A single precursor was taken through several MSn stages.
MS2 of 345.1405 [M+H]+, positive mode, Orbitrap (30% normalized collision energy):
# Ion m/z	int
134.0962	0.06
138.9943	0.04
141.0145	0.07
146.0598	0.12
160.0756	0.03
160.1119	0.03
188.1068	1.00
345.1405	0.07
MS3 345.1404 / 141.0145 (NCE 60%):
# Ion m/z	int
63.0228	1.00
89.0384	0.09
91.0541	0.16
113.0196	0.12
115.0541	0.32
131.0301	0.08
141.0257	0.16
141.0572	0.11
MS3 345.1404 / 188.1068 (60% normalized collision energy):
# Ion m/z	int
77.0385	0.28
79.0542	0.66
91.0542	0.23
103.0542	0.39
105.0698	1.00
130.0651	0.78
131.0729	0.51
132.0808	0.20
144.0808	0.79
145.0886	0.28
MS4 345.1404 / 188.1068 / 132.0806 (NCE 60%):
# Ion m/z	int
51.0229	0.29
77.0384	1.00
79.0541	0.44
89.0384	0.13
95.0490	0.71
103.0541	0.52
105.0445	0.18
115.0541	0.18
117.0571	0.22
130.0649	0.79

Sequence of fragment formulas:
C19H19F2N2O2+, minus C12H16N2O gives C7H3F2O+
C19H19F2N2O2+, minus C7H5F2NO gives C12H14NO+, minus C3H4O gives C9H10N+
Formula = C19H18F2N2O2
Smiles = Cc1ccc(N2CCC(NC(=O)c3cc(F)cc(F)c3)C2=O)cc1C
Name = N-[1-(3,4-dimethylphenyl)-2-oxopyrrolidin-3-yl]-3,5-difluorobenzamide
